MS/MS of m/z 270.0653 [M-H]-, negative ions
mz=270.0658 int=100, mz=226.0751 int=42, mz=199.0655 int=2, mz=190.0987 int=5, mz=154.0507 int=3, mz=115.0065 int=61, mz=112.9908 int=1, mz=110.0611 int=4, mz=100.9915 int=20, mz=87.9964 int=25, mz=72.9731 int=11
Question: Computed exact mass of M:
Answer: 271.0724
Question: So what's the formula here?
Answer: C11H14ClN3O3
Question: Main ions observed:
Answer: 226.0751 C10H13ClN3O-; 115.0065 C4H4ClN2-; 100.9915 C3H2ClN2-
Question: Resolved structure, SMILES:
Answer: Cn1ncc(Cl)c1C(=O)N1CCCCC1C(=O)O
Question: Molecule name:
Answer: 1-(4-chloro-1-methyl-1H-pyrazole-5-carbonyl)piperidine-2-carboxylic acid
Question: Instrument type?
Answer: Bruker timsTOF Pro 2
Question: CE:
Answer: stepped 20/40/60 eV
Question: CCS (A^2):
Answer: 156.6
